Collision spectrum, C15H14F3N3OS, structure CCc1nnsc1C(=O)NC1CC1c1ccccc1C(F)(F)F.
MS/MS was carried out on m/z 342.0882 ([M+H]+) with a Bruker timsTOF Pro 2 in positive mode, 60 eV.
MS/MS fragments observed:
115.033 100% / 165.052 32% / 145.046 26% / 100.010 24% / 164.044 24% / 85.011 23% / 70.995 22% / 113.017 17% /
115.055 14% / 116.061 13% / 133.046 11% / 159.042 11% / 162.073 6% / 112.022 5% / 109.046 5% / 160.056 4%
Collision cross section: 172.3
